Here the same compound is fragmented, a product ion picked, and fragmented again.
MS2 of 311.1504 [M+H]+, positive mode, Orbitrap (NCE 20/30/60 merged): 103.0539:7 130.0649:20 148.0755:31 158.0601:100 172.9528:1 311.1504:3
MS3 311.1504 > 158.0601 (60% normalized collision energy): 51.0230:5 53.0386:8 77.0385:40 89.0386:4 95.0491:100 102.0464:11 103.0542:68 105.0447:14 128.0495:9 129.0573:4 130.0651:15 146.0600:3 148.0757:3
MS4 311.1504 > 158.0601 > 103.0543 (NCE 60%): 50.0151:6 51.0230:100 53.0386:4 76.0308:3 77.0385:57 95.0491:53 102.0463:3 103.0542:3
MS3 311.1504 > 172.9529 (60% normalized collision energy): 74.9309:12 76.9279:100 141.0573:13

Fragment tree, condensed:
C17H19N4O2+ -(C7H11N3O)-> C10H8NO+ -(C2HNO)-> C8H7+
- Give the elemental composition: C17H18N4O2
- What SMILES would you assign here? Cn1ccc2c(C(=O)N3CCC(c4ncon4)CC3)cccc21
